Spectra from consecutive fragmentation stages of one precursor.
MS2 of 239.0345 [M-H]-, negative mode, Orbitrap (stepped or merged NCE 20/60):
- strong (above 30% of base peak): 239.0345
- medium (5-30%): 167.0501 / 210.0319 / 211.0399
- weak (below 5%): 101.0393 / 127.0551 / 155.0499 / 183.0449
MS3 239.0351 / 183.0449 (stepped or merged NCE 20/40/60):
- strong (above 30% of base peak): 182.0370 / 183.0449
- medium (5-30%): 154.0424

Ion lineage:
C14H7O4-, minus C2O2 gives C12H7O2-
FORMULA: C14H8O4
CLASS: Benzenoids > Anthracenes > Anthraquinones
SMILES: O=C1c2ccccc2C(=O)c2c1ccc(O)c2O
NAME: Alizarin
